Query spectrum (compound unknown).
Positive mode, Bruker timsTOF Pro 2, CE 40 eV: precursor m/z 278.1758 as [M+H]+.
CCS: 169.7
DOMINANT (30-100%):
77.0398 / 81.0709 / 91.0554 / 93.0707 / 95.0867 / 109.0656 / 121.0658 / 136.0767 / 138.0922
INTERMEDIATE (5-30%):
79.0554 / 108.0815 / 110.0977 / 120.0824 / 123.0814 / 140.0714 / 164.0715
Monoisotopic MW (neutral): 277.1678. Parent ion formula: C16H24NO3+. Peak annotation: 138.0922 C8H12NO+, 136.0767 C8H10NO+, 121.0658 C8H9O+, 93.0707 C7H9+, 91.0554 C7H7+. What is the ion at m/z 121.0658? C8H9O+. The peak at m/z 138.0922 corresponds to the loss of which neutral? C8H12O2. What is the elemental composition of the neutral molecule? C16H23NO3. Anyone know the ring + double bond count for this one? 6. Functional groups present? carboxylic acid, amide, piperidine. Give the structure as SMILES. C1CCCC=C1CC(=O)N1CCC2(CC1)CC2C(=O)O.
